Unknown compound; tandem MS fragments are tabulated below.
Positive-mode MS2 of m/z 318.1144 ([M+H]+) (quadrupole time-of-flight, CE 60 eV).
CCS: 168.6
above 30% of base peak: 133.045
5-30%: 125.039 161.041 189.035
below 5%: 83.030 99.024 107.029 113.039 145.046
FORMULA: C17H16FNO4
SMILES: O=C(O)C1CCCN(C(=O)c2occc2-c2ccc(F)cc2)C1
